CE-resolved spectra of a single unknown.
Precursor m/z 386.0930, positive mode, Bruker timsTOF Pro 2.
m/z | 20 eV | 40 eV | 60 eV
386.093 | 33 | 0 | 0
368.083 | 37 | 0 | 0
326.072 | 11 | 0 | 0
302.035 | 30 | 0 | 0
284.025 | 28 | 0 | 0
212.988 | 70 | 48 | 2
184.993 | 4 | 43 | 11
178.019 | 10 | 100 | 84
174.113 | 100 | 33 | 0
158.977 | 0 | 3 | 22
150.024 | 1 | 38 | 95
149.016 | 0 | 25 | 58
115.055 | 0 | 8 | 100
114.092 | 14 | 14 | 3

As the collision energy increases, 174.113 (C8H16NO3+) gives way to 115.055 (C9H7+) as the dominant ion.
- Adduct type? [M+H]+
- Fragment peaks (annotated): 368.083 C18H20Cl2NO3+; 326.072 C16H18Cl2NO2+; 302.035 C13H14Cl2NO3+; 284.025 C13H12Cl2NO2+; 212.988 C10H7Cl2O+; 184.993 C9H7Cl2+; 174.113 C8H16NO3+; 158.977 C7H5Cl2+
- Molecular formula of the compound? C18H21Cl2NO4
- SMILES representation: O=C(O)CCN(C(=O)C1CC1c1cc(Cl)cc(Cl)c1)C1CCOCC1
